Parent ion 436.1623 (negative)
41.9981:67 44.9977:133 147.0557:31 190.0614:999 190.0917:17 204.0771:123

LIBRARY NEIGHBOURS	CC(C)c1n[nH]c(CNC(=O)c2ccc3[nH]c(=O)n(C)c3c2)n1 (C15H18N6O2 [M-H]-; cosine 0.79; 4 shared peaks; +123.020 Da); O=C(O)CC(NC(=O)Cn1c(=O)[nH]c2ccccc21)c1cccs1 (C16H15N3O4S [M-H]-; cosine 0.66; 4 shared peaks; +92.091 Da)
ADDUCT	[M+HCOO]-
FORMULA	C21H21N5O3
FRAGMENTS	204.0771 C10H10N3O2-, 190.0614 C9H8N3O2-, 41.9981 CNO-
RDBE	14
SMILES	Cc1cc(C(=O)NCCc2c[nH]c3ccccc23)c2c(=O)n(C)c(=O)n(C)c2n1
NAME	N-[2-(1H-INDOL-3-YL)ETHYL]-1,3,7-TRIMETHYL-2,4-DIOXO-1H,2H,3H,4H-PYRIDO[2,3-D]PYRIMIDINE-5-CARBOXAMIDE
INSTRUMENT	Orbitrap ID-X
COLLISION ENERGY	60% (normalized)
